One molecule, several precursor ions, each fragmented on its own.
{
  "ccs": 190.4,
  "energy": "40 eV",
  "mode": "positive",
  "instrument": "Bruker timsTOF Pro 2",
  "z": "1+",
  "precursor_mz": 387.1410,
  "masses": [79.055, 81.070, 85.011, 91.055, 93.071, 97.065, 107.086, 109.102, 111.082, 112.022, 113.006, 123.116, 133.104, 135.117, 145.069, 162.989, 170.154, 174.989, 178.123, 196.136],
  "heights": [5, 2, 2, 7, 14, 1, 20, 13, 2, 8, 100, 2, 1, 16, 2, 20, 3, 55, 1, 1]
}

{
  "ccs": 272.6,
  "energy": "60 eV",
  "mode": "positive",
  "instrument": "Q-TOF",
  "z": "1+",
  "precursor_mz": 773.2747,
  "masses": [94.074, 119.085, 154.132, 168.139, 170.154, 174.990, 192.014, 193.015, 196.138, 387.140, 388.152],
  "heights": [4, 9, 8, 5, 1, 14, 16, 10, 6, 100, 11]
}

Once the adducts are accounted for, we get 386.1337 from 387.1410 as [M+H]+; 386.1337 from 773.2747 as [2M+H]+.
formula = C17H26N2O4S2
fragments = from the [2M+H]+ precursor, 387.140 C17H27N2O4S2+; 168.139 C10H18NO+; 119.085 C9H11+
smiles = CS(=O)(=O)c1ccc(CNC(=O)NC2CCC3(CCOCC3)CC2)s1
